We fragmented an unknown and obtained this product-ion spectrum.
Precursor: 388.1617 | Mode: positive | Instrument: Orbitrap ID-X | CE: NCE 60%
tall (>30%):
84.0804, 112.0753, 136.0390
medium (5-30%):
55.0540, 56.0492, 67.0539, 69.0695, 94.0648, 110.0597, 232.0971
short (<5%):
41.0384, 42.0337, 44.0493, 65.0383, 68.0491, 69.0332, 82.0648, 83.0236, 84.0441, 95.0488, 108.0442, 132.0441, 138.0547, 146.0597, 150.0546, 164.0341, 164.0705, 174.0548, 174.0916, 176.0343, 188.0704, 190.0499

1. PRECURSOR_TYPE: [M+H]+
2. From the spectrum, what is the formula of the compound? C18H21N5O5
3. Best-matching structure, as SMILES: Cc1noc(CNC(=O)N2CCC(C(=O)Nc3ccc4c(c3)OCO4)CC2)n1
